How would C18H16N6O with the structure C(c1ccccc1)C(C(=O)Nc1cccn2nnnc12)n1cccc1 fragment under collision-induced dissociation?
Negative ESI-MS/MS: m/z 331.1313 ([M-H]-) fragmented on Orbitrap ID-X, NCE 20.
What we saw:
[
- 41.9980/5
- 66.0342/42
- 105.0324/12
- 106.0402/42
- 132.0193/4
- 133.0271/100
- 134.0349/6
- 193.0756/24
- 236.0812/63
- 260.1173/4
- 264.0874/5
- 303.1231/23
- 331.1292/17
]
